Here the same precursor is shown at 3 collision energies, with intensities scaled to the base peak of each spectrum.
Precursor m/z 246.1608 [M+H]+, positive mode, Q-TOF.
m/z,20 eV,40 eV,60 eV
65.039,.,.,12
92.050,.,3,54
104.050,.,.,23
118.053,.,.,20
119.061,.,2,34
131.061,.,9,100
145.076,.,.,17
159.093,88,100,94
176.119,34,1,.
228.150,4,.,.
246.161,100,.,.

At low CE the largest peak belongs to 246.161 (C14H20N3O+); by high CE, 131.061 (C8H7N2+) is largest.
FRAGMENTS: 176.119 C10H14N3+; 159.093 C10H11N2+; 145.076 C9H9N2+; 131.061 C8H7N2+; 119.061 C7H7N2+; 118.053 C7H6N2+; 92.050 C6H6N+
FORMULA: C14H19N3O
SMILES: CCCC(=O)NCCCc1nc2ccccc2[nH]1
